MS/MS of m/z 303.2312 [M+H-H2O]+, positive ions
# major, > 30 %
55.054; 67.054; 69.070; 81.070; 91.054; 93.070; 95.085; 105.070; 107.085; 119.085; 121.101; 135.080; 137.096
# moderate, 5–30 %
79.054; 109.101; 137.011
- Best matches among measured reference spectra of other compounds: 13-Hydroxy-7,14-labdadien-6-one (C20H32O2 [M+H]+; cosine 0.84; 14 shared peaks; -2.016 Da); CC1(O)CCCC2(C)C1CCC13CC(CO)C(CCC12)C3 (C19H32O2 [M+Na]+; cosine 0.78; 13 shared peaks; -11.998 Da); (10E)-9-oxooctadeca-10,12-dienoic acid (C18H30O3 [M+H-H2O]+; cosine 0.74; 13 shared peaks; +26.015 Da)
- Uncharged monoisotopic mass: 320.2351
- Give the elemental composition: C20H32O3
- Fragment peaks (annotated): 135.080 C9H11O+; 119.085 C9H11+; 107.085 C8H11+; 105.070 C8H9+; 95.085 C7H11+; 93.070 C7H9+; 81.070 C6H9+; 55.054 C4H7+
- Ring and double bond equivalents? 5
- Structural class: Lipids and lipid-like molecules > Prenol lipids > Diterpenoids
- What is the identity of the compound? DITERPENE DERIV 329
- SMILES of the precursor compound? CC1=CC(=O)CC2C1(C)CCC(C)C2(C)CCC(C)CC(=O)O
- Instrument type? Orbitrap ID-X
- Which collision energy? NCE 60%
